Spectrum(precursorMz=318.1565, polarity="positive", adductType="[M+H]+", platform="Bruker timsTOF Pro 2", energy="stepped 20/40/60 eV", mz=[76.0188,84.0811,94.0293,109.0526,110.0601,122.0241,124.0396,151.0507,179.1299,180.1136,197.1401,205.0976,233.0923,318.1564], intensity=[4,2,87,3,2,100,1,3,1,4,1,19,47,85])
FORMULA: C15H19N5O3
SMILES: CN(C)c1noc(C2CCCN(C(=O)c3cncc(O)c3)C2)n1
